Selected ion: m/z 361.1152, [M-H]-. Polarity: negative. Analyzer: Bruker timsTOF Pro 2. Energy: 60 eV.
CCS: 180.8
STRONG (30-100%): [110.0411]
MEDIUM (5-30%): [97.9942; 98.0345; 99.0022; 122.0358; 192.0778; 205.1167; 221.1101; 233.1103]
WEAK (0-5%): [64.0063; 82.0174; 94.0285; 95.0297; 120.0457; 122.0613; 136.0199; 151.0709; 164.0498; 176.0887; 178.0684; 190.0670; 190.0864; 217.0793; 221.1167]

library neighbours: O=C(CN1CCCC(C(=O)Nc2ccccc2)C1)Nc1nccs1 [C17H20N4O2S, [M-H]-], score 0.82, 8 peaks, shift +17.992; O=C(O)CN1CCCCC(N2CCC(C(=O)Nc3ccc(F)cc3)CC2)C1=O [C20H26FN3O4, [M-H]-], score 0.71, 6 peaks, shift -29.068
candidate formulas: C17H19FN4O2S (+3.3 ppm), C16H27ClN2OS2 (-7.9 ppm), C18H22ClF3O2 (-9.8 ppm); 106 CHNOPSFCl formulas within 10 ppm
formula: C17H19FN4O2S
precursor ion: C17H18FN4O2S-
fragments: 233.1103 C13H14FN2O-, 110.0411 C6H5FN-, 99.0022 C3H3N2S-
rdbe: 10
name: N-(4-fluorophenyl)-1-{[(1,3-thiazol-2-yl)carbamoyl]methyl}piperidine-4-carboxamide
smiles: C1(C(=O)Nc2ccc(F)cc2)CCN(CC(=O)Nc2nccs2)CC1
